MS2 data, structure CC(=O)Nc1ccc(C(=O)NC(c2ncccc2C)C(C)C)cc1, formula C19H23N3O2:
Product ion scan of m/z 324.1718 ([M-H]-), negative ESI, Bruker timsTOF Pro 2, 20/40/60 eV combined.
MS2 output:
```
324.173,100% C19H22N3O2-
133.054,72% C8H7NO-
118.029,12% C7H4NO-
161.048,9% C9H7NO2-
91.044,4% C6H5N-
281.115,4% C16H15N3O2-
92.051,2% C6H6N-
```
Collision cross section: 192.1
